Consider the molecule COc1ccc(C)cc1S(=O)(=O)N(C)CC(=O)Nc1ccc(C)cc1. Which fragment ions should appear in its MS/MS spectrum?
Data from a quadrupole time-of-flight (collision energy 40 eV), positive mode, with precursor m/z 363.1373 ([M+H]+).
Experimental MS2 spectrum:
Dominant:
91.0549 [C7H7+]	185.0271 [C8H9O3S+]	93.0706 [C7H9+]	137.0601
Intermediate:
77.0393 [C6H5+]	121.0654 [C8H9O+]	109.0653 [C7H9O+]
Minor:
103.0551 [C8H7+]
